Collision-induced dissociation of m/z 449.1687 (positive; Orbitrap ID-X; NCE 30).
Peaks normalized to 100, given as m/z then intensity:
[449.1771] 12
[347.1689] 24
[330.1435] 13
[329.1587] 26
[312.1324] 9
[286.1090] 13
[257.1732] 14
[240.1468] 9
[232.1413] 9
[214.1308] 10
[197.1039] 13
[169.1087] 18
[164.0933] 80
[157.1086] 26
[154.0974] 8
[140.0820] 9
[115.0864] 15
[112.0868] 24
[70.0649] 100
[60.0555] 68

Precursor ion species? [M]+. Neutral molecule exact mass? 449.1693. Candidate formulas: C15H27N7O7S (0.0 ppm), C16H33Cl2N3O7 (-0.7 ppm), C15H33ClFN5O3S2 (-1.1 ppm); 97 CHNOPSFCl formulas within 5 ppm. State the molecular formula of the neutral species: C15H27N7O7S. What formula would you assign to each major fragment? 164.0933 C7H10N5+, 157.1086 C6H13N4O+, 112.0868 C5H10N3+, 70.0649 C4H8N+, 60.0555 CH6N3+. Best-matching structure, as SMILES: NC(N)=NCCCC(N)C(=O)NCC(=O)NC(CC(=O)O)C(=O)NC(CS)C(=O)O. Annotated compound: Arg-Gly-Asp-Cys.
